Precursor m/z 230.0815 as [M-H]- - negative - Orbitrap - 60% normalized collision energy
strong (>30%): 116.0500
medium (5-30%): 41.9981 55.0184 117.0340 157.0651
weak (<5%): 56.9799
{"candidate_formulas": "C8H14ClN5O (+0.4 ppm), C11H15F2NS (-2.4 ppm), C13H13NO3 (-3.3 ppm); 7 CHNOPSFCl formulas within 5 ppm", "formula": "C13H13NO3", "fragments": "157.0651 C11H9O-, 117.0340 C8H5O-, 116.0500 C8H6N-, 55.0184 C3H3O-, 41.9981 CNO-", "groups": "carboxylic acid, amide, benzene ring", "smiles": "O=C(O)C1(C(=O)N2Cc3ccccc3C2)CC1"}
